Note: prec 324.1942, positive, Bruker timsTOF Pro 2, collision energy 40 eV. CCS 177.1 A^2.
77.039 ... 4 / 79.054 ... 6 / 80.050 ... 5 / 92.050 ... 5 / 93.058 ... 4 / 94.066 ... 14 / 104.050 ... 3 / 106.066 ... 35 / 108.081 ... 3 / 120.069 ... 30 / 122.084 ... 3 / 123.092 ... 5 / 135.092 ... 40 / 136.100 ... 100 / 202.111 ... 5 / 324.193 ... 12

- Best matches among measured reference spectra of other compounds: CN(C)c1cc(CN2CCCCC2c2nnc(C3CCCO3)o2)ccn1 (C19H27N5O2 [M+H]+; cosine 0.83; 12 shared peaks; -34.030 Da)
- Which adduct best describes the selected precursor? [M+H]+
- Candidate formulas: C14H30FN3S2 (+1.3 ppm), C16H26ClN5 (-2.3 ppm), C17H21N7 (+3.3 ppm), C11H23F2N7O2 (-3.7 ppm), C16H25N3O4 (+7.5 ppm); 23 CHNOPSFCl formulas within 10 ppm
- Provide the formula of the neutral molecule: C17H21N7
- Note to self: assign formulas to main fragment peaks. 136.100 C8H12N2+; 135.092 C8H11N2+; 106.066 C7H8N+
- Compound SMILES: Cc1cc(C)n(-c2cncc(NCc3ccnc(N(C)C)c3)n2)n1
